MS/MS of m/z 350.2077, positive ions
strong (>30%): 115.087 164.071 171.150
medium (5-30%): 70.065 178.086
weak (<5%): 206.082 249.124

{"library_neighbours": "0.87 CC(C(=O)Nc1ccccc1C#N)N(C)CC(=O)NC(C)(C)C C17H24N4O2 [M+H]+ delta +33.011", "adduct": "[M+H]+", "formula": "C18H27N3O4", "smiles": "C1COc2ccc(NC(=O)C(C)N(C)CC(=O)NC(C)(C)C)cc2O1", "instrument": "Bruker timsTOF Pro 2", "collision_energy": "40 eV", "ccs": "192.5"}
